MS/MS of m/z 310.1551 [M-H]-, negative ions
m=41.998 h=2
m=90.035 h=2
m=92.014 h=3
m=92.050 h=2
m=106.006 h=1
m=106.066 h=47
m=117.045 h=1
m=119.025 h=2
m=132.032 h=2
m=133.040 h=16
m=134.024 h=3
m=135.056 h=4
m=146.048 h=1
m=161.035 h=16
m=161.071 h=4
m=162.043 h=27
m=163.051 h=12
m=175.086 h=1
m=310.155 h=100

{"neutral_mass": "311.1634", "formula": "C18H21N3O2", "fragments": "163.051 C8H7N2O2-, 162.043 C8H6N2O2-, 161.035 C8H5N2O2-, 133.040 C7H5N2O-, 106.066 C7H8N-", "smiles": "c1(N(C)CCCNc2cccc3c2NC(=O)CO3)ccccc1", "instrument": "Orbitrap ID-X, MSn scans merged into one pseudo-MS2", "collision_energy": "stepped or merged NCE 20/40/45/60"}
